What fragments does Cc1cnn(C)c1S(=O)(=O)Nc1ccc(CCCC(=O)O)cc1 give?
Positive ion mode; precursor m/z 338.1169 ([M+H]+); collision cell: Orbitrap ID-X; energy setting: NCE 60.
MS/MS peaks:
over 30%: 55.0415,97.0758,106.0649,117.0571,118.0649,132.0806
5 to 30%: 54.0337,91.0540,105.0696,115.0540,119.0727,161.0834
